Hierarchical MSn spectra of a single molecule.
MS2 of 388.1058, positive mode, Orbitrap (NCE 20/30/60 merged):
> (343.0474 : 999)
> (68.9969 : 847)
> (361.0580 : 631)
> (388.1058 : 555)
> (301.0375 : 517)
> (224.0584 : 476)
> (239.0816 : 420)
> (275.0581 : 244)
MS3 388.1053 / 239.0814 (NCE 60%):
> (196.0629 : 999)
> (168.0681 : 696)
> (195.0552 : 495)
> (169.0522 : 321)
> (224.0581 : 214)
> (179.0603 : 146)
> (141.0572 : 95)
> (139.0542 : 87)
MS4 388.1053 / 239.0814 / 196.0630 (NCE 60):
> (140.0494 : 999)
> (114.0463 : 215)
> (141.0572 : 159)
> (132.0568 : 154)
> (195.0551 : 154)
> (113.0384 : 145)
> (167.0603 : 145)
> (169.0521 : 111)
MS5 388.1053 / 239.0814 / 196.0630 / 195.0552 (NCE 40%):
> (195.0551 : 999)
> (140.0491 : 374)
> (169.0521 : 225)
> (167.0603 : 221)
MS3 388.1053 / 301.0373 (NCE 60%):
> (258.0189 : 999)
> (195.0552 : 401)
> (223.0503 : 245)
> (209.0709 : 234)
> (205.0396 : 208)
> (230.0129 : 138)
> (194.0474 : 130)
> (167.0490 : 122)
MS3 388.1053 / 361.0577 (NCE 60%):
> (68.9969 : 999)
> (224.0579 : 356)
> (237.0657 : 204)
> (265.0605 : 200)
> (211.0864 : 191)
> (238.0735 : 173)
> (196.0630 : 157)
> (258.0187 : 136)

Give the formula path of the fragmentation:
C19H19ClN3O4+, minus C4H9NO gives C15H10ClN2O3+
In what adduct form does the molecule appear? [M+H]+
Composition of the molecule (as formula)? C19H18ClN3O4
What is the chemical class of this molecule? Azoles / Pyrazoles
Inferred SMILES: CCNC(=O)c1[nH]nc(-c2cc(Cl)c(O)cc2O)c1-c1ccc(OC)cc1
